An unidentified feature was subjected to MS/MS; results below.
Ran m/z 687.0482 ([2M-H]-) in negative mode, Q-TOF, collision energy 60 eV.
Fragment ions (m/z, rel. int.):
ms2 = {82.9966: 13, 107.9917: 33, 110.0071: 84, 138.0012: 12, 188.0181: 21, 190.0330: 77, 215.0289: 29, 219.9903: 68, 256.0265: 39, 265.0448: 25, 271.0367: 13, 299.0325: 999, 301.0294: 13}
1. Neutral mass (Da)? 344.0289
2. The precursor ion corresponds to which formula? C32H23N4O6S4-
3. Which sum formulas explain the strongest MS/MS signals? 299.0325 C15H11N2OS2-, 219.9903 C10H6NOS2-, 110.0071 C5H4NS-
4. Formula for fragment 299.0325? C15H11N2OS2-
5. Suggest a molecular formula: C16H12N2O3S2
6. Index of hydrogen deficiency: 12
7. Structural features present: carboxylic acid; amide; pyridine; thiophene
8. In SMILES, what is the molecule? O=C(O)c1cccc(C(=O)NC(c2cccs2)c2cccs2)n1
9. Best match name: 6-{[bis(thiophen-2-yl)methyl]carbamoyl}pyridine-2-carboxylic acid
